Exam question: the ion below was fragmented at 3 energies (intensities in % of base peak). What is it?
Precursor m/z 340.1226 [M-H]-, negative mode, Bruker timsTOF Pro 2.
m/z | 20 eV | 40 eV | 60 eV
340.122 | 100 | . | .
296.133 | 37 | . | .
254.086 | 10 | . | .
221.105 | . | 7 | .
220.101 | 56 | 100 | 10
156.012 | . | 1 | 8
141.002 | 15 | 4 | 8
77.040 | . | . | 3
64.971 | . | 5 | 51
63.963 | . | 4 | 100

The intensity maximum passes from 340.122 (C16H22NO5S-) at low energy to 63.963 (O2S-) at high energy.
fragments	296.133 C15H22NO3S-; 254.086 C12H16NO3S-; 220.101 C9H18NO3S-; 141.002 C6H5O2S-; 64.971 HO2S-; 63.963 O2S-
formula	C16H23NO5S
smiles	CCCOC1CCCN(S(=O)(=O)c2cccc(C(=O)O)c2)CC1
